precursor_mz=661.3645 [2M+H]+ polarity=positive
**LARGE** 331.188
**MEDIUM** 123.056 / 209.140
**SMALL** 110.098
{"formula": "C16H22N6O2", "fragments": "331.188 C16H23N6O2+, 209.140 C10H17N4O+, 123.056 C6H7N2O+, 110.098 C7H12N+", "smiles": "Cn1c(C2C(C3CC3)CCN2C(=O)CCc2c[nH]cn2)n[nH]c1=O", "name": "3-{3-cyclopropyl-1-[3-(1H-imidazol-4-yl)propanoyl]pyrrolidin-2-yl}-4-methyl-4,5-dihydro-1H-1,2,4-triazol-5-one", "instrument": "Bruker timsTOF Pro 2", "collision_energy": "stepped 20/40/60 eV", "ccs": "245.1"}
